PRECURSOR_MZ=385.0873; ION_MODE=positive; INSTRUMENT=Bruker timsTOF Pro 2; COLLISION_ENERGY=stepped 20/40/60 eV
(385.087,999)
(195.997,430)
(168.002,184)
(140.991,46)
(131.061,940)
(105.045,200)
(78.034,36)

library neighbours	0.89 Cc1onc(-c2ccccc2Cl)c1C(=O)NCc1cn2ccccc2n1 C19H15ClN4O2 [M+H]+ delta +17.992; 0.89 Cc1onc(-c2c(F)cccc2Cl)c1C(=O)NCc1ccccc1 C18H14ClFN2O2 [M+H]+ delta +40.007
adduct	[M+H]+
neutral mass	384.0789
formula	C19H14ClFN4O2
fragments	195.997 C9H4ClFNO+; 168.002 C8H4ClFN+; 131.061 C8H7N2+
smiles	Cc1onc(-c2c(F)cccc2Cl)c1C(=O)NCc1cn2ccccc2n1
